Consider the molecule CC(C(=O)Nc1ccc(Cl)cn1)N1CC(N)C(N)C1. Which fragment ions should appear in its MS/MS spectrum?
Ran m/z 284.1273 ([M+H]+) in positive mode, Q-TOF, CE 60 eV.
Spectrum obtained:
strong (>30%): 68.049 94.065
medium (5-30%): 82.065 83.062 85.076 93.057 111.995 128.118 129.022 155.038
weak (<5%): 67.054 76.018 99.090 111.093 119.061
